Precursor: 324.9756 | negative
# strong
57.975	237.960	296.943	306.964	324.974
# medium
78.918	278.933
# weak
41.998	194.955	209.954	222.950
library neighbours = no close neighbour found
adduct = [M-H]-
neutral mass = 325.9837
formula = C11H11BrN4OS
precursor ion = C11H10BrN4OS-
fragments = 306.964 C11H8BrN4S-; 296.943 C9H6BrN4OS-; 278.933 C9H4BrN4S-; 78.918 Br-
diagnostic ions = 78.918 = bromide, 41.998 = cyanate
groups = aniline nitrogen; thioether; benzene ring; aryl bromide
smiles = n1c(SCC)[nH]nc(-c2cc(Br)ccc2N)c1=O
instrument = Orbitrap ID-X
collision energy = 30% (normalized)
